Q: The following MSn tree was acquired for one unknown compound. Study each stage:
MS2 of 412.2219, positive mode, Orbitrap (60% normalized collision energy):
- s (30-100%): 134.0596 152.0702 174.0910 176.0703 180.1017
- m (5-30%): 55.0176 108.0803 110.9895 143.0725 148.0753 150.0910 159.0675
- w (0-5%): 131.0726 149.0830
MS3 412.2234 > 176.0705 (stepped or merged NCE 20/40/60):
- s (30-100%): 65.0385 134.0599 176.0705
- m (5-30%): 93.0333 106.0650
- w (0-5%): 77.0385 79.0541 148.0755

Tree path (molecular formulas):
C23H30N3O4+ -(C13H20N2O2)-> C10H10NO2+
adduct: [M+H]+
formula: C23H29N3O4
class: Indoles and derivatives
smiles: CCOC(=O)c1c(C)[nH]c(CCC(=O)NCCc2c[nH]c3ccc(OC)cc23)c1C
name: ETHYL 5-(2-{[2-(5-METHOXY-1H-INDOL-3-YL)ETHYL]CARBAMOYL}ETHYL)-2,4-DIMETHYL-1H-PYRROLE-3-CARBOXYLATE
